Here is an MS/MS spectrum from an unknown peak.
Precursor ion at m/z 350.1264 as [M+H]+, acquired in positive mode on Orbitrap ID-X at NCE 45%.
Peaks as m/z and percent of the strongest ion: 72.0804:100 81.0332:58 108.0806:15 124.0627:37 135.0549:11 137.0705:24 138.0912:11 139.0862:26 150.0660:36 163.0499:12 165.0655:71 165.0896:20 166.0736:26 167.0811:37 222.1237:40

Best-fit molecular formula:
C17H20ClN3O3
Groups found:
tertiary amine; benzene ring; pyrrolidine; aryl chloride
What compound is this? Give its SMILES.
Cc1nnc(C23COCC2CN(CCOc2ccc(Cl)cc2)C3)o1
